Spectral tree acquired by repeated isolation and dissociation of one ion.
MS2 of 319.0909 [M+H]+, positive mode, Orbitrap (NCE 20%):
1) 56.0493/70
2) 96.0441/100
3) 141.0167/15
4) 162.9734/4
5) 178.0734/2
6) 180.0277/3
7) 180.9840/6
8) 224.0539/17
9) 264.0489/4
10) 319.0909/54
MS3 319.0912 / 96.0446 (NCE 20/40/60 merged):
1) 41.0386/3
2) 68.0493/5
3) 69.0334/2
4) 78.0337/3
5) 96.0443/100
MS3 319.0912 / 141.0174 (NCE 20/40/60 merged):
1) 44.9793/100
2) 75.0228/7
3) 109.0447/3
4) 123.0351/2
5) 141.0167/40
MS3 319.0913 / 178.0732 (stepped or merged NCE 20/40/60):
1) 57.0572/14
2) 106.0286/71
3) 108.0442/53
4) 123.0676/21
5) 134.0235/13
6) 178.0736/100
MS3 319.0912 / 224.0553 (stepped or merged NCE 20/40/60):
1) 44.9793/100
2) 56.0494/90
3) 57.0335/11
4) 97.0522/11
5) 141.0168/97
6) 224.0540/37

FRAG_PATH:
C16H16FN2O2S+, minus C11H10FNOS gives C5H6NO+
C16H16FN2O2S+, minus C9H10N2O2 gives C7H6FS+
C16H16FN2O2S+, minus C7H6FS gives C9H10N2O2+
C16H16FN2O2S+, minus C5H5NO gives C11H11FNOS+
1. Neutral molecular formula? C16H15FN2O2S
2. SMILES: O=C(CSc1ccc(F)cc1)N1CC(Oc2ccncc2)C1
